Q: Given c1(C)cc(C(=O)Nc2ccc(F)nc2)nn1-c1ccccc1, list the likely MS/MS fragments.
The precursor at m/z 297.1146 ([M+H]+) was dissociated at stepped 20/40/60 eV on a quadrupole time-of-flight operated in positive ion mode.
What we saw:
185.0717(100)
297.1154(88)
139.0309(32)
159.0924(22)
142.0535(21)
119.0245(13)
117.0577(11)
116.0501(7)
130.0657(5)
89.0393(5)
CCS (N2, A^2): 174.7
